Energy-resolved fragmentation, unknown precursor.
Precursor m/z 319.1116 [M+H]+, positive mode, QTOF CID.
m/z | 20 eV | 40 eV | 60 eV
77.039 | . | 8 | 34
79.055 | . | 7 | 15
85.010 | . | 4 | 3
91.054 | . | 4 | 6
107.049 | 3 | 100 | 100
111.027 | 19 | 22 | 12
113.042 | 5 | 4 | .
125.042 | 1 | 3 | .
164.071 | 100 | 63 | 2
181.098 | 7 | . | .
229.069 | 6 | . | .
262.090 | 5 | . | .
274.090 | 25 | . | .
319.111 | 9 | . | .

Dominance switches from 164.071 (C9H10NO2+) to 107.049 (C7H7O+) across the collision energy range.
fragments: 274.090 C15H16NO2S+; 164.071 C9H10NO2+; 111.027 C6H7S+; 107.049 C7H7O+; 79.055 C6H7+; 77.039 C6H5+
formula: C16H18N2O3S
name: N-{[3-(carbamoylmethoxy)phenyl]methyl}-2-(thiophen-2-yl)propanamide
smiles: CC(C(=O)NCc1cccc(OCC(N)=O)c1)c1cccs1
